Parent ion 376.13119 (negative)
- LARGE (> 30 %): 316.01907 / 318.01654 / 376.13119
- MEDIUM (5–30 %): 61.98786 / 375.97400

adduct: [M+Cl]-
candidate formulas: C14H24N5O3P (+0.3 ppm), C15H32ClNOS2 (+1.2 ppm), C20H23NO4 (-2.7 ppm), C14H28ClNO6 (+3.7 ppm); 20 CHNOPSFCl formulas within 5 ppm
formula: C20H23NO4
smiles: COc1cc(OC)cc(C(=O)NCC2(O)CCc3ccccc3C2)c1
instrument: Orbitrap ID-X
collision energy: NCE 15
